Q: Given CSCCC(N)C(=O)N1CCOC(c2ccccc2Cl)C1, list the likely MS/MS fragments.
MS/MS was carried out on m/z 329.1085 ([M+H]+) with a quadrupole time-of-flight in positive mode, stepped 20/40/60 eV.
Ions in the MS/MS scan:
Mass|Relative intensity [%]|label
329.109|26|C15H22ClN2O2S+
312.082|4|C15H19ClNO2S+
281.106|29|C14H18ClN2O2+
226.064|5|C11H13ClNO2+
198.069|100|C10H13ClNO+
180.058|8|C10H11ClN+
154.043|8|C8H9ClN+
153.034|2|
144.081|6|C10H10N+
139.032|3|C8H8Cl+
130.066|7|C9H8N+
125.017|5|C5H5N2S+
119.073|4|C8H9N+
118.066|6|C8H8N+
104.054|53|C4H10NS+
103.055|3|C8H7+
